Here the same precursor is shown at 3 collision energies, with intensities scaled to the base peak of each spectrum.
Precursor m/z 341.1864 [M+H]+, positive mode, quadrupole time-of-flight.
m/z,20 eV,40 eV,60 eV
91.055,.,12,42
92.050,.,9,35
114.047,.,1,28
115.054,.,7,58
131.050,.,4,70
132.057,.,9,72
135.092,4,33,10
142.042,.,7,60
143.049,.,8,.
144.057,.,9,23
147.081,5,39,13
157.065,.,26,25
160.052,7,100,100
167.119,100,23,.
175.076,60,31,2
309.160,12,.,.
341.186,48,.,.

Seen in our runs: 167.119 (C9H15N2O+) tops the low-energy scan, 160.052 (C10H8O2+) tops the high-energy scan.
Major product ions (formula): 309.160 C19H21N2O2+; 175.076 C11H11O2+; 167.119 C9H15N2O+; 160.052 C10H8O2+; 157.065 C11H9O+; 147.081 C10H11O+; 144.057 C10H8O+; 142.042 C10H6O+
What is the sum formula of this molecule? C20H24N2O3
Annotated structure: COCCN(Cc1ccccn1)C(=O)C1CC1c1ccc(OC)cc1
